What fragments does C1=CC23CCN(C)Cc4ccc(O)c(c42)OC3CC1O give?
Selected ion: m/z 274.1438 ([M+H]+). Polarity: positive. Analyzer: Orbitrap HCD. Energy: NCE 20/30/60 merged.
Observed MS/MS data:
strong (>30%): 184.0515 [C12H8O2+] 199.0751 [C13H11O2+] 274.1440 [C16H20NO3+]
medium (5-30%): 55.0176 [C3H3O+] 58.0648 [C3H8N+] 217.0859 [C13H13O3+] 225.0909 [C15H13O2+] 256.1331 [C16H18NO2+]
